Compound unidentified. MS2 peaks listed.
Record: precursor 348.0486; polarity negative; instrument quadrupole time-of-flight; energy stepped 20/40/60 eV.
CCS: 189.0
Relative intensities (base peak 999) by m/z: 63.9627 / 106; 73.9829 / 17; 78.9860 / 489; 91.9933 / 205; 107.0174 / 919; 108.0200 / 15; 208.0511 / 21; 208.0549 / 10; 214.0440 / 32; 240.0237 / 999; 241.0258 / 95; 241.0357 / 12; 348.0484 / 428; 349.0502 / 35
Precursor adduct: [M-H]-. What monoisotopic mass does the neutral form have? 349.0555. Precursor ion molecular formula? C15H14N3O3S2-. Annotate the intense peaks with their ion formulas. 240.0237 C12H6N3OS-, 214.0440 C11H8N3S-, 107.0174 C3H7O2S-, 78.9860 CH3O2S-, 63.9627 O2S-. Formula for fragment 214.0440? C11H8N3S-. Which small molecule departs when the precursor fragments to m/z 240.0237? C3H8O2S. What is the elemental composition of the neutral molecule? C15H15N3O3S2. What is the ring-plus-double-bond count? 10. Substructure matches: amide, sulfone, benzene ring, imidazole, thiazole. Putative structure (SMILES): CC(C(=O)Nc1ccc(-c2cn3ccsc3n2)cc1)S(C)(=O)=O.
